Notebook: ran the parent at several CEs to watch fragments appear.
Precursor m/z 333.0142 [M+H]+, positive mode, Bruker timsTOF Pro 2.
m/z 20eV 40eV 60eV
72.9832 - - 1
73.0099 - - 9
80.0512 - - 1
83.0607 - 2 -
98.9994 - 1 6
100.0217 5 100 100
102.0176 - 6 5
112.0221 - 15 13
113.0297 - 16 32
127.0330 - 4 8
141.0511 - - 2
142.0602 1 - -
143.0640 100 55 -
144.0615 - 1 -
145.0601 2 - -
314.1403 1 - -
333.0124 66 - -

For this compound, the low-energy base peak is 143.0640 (C6H11N2S+) and the high-energy base peak is 100.0217 (C4H6NS+).
- Dominant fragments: 143.0640 C6H11N2S+, 113.0297 C5H7NS+, 112.0221 C5H6NS+, 100.0217 C4H6NS+
- Candidate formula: C12H13ClN2O3S2
- What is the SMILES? Cc1ncsc1CN(C)S(=O)(=O)c1cccc(Cl)c1O
